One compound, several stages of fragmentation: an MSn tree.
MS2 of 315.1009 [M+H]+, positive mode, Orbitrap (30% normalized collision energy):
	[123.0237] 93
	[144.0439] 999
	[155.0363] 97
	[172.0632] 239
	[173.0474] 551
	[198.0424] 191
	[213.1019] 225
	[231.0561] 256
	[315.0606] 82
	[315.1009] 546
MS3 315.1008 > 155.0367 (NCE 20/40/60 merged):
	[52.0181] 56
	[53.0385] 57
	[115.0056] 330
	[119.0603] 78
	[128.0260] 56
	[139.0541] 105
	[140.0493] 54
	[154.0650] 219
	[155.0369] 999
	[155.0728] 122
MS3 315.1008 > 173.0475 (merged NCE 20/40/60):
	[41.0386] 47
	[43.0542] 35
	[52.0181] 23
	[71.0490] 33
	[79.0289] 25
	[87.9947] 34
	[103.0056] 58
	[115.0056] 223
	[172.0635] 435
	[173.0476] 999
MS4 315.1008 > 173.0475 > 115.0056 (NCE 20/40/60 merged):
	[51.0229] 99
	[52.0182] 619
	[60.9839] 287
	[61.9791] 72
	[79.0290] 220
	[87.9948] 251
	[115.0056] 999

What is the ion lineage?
C16H16ClN4O+ -(C9H8N2O)-> C7H8ClN2+
Question: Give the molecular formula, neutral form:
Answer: C16H15ClN4O
Question: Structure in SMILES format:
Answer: O=C(c1cc2ccccc2[nH]1)N1CC(Cn2cc(Cl)cn2)C1
Question: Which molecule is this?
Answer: 2-{3-[(4-chloro-1H-pyrazol-1-yl)methyl]azetidine-1-carbonyl}-1H-indole
